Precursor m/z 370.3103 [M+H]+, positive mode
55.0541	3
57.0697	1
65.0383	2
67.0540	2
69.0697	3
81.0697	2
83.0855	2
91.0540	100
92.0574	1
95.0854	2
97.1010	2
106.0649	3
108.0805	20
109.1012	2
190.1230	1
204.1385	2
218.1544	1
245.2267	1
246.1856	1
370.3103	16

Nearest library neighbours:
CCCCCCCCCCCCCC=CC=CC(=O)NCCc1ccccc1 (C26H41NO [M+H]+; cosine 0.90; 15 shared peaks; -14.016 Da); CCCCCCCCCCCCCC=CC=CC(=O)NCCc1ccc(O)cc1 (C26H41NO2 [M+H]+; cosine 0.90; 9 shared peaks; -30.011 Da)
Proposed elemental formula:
C25H39NO
Assign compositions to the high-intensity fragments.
108.0805 C7H10N+, 91.0540 C7H7+, 55.0541 C4H7+
Which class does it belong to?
Fatty Acyls
Structural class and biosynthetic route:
Fatty acids / Fatty amides / N-acyl amines
Give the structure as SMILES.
C(CCCC=CCC=CCCCCC)CCCC(=O)NCc1ccccc1
What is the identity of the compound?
N-Benzyl Linoleamide
Characteristic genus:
Lepidium
Instrument:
Orbitrap ID-X
Collision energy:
merged NCE 20/30/60
